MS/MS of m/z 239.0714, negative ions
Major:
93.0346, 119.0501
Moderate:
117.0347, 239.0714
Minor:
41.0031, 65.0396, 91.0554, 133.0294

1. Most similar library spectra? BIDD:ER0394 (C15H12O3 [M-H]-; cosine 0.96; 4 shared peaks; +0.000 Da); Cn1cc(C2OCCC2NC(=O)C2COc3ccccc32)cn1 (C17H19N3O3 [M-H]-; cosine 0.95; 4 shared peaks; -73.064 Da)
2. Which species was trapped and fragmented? [M-H]-
3. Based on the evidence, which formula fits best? C15H12O3
4. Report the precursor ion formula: C15H11O3-
5. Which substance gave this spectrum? 2-hydroxyflavanone
6. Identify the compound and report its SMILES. O=C1CC(O)(c2ccccc2)Oc2ccccc21
7. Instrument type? Orbitrap ID-X, MSn scans merged into one pseudo-MS2
8. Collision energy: stepped or merged NCE 20/30/40/60
